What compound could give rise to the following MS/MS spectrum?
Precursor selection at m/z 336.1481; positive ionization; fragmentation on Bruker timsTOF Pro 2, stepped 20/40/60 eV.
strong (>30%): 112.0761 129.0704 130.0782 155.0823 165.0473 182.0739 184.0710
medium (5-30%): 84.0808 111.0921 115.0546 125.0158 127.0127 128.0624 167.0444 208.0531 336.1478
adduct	[M+H]+
formula	C17H22ClN3O2
smiles	O=C1CCCN1CCNC(=O)N1CCCC1c1cccc(Cl)c1
name	2-(3-chlorophenyl)-N-[2-(2-oxopyrrolidin-1-yl)ethyl]pyrrolidine-1-carboxamide
